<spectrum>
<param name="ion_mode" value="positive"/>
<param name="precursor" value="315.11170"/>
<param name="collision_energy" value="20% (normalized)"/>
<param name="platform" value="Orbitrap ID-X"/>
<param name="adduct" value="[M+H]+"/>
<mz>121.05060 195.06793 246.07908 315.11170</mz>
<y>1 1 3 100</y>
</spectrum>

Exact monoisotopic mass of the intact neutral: 314.1047. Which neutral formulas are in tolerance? C15H15ClN6 (-0.8 ppm), C12H24ClO5P (-1.8 ppm), C18H13F3N2 (+4.3 ppm); 26 CHNOPSFCl formulas within 5 ppm. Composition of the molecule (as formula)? C15H15ClN6. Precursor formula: C15H16ClN6+. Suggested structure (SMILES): Clc1ccc(N2CCN(c3ccc4nncn4n3)CC2)cc1. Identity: 1-(4-chlorophenyl)-4-{[1,2,4]triazolo[4,3-b]pyridazin-6-yl}piperazine.
